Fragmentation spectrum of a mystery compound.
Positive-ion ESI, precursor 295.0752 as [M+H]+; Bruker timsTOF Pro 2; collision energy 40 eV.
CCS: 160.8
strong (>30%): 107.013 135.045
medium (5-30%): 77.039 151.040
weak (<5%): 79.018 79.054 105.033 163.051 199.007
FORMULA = C13H14N2O4S
SMILES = Cc1cc(C)n(S(=O)(=O)c2ccc3c(c2)OCCO3)n1
NAME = 1-(2,3-dihydro-1,4-benzodioxine-6-sulfonyl)-3,5-dimethyl-1H-pyrazole
